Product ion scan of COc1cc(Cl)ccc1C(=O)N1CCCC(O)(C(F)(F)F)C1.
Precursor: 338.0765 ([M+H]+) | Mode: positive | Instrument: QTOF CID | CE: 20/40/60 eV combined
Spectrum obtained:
169.006 100 C8H6ClO2+
338.077 16 C14H16ClF3NO3+
125.987 15 C6H3ClO+
111.000 12 C6H4Cl+
77.038 4 C6H5+
153.982 3 C7H3ClO2+
